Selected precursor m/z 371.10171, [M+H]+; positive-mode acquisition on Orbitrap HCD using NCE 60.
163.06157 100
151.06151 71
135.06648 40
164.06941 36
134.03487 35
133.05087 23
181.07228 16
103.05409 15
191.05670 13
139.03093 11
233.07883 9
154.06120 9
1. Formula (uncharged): C17H15ClN6O2
2. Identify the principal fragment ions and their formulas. 163.06157 C7H7N4O+; 151.06151 C6H7N4O+; 135.06648 C6H7N4+; 134.03487 C6H4N3O+; 133.05087 C6H5N4+
3. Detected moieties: benzene ring; imidazole; pyrimidine; aryl chloride
4. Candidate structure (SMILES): Cn1cnc2ncn(Cc3nc(CCc4ccc(Cl)cc4)no3)c(=O)c21
